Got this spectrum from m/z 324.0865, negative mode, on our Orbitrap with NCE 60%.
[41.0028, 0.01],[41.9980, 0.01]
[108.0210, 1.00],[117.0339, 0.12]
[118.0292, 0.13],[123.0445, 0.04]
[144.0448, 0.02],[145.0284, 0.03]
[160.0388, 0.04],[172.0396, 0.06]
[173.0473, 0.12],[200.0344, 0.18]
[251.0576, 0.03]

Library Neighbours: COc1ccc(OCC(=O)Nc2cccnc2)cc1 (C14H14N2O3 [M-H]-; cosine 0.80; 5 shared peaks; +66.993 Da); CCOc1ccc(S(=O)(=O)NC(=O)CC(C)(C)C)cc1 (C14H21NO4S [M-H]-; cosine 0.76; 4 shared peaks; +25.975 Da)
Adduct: [M-H]-
Neutral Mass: 325.0950
Formula: C18H15NO5
Smiles: COc1ccc(OCC(=O)Nc2cc(=O)oc3ccccc23)cc1
